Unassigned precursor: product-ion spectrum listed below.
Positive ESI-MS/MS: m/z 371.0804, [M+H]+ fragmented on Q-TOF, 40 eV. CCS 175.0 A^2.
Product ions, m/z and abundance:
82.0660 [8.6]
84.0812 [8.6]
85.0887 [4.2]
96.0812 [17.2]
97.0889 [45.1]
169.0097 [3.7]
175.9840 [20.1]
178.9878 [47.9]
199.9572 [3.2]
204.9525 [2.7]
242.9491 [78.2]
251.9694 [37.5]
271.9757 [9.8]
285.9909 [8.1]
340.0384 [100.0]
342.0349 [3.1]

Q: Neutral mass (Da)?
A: 370.0730
Q: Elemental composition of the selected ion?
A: C14H19ClF3N2O2S+
Q: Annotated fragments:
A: 340.0384 C13H14ClF3NO2S+, 271.9757 C8H6ClF3NO2S+, 251.9694 C8H5ClF2NO2S+, 242.9491 C7H3ClF3O2S+, 97.0889 C6H11N+, 96.0812 C6H10N+, 84.0812 C5H10N+, 82.0660 C5H8N+
Q: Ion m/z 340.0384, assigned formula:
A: C13H14ClF3NO2S+
Q: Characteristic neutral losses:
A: CH5N (methylamine) to 340.0384
Q: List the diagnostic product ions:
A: 84.0812 = tetrahydropyridinium (piperidine type)
Q: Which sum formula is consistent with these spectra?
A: C14H18ClF3N2O2S
Q: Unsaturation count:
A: 5
Q: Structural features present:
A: secondary amine; sulfonamide; benzene ring; piperidine; trifluoromethyl; aryl chloride
Q: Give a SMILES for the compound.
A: CNCC1CCN(S(=O)(=O)c2ccc(Cl)cc2C(F)(F)F)CC1
